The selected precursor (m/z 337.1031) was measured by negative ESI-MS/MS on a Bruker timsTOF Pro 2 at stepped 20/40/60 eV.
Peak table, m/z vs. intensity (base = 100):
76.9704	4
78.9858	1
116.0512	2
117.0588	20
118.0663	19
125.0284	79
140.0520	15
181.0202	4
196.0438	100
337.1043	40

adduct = [M-H]-
formula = C16H19FN2O3S
smiles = COc1ccc(F)cc1NC(C)c1ccc(NS(C)(=O)=O)cc1
name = N-(4-{1-[(5-fluoro-2-methoxyphenyl)amino]ethyl}phenyl)methanesulfonamide
